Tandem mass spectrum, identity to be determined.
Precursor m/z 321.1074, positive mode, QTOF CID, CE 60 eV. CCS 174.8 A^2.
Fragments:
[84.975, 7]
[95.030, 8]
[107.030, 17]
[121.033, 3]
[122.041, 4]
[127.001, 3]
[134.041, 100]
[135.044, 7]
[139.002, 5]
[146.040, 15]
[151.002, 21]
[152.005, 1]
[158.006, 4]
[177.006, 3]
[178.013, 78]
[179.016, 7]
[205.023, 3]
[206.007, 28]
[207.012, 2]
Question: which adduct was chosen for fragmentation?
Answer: [M+H]+
Question: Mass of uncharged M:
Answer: 320.0995
Question: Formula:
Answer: C16H17FN2O2S
Question: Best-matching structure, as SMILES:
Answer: CCC1CN(C(=O)c2csc(-c3ccc(F)cc3)n2)CCO1
